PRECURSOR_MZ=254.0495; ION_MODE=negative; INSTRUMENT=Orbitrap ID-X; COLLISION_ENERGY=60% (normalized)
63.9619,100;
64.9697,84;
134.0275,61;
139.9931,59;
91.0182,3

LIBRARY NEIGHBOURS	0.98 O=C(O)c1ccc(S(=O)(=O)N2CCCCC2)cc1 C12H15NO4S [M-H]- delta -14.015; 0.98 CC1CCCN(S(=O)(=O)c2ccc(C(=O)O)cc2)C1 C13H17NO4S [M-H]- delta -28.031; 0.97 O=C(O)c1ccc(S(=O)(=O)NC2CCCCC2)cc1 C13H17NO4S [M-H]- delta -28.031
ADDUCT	[M-H]-
NEUTRAL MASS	255.0565
CANDIDATE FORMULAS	C11H13NO4S (+1.0 ppm), C14H10ClN3 (+1.8 ppm), C6H8F3N5O3 (-4.5 ppm); 11 CHNOPSFCl formulas within 5 ppm
FORMULA	C11H13NO4S
SMILES	C1CCCN1S(=O)(=O)c1ccc(C(=O)O)cc1
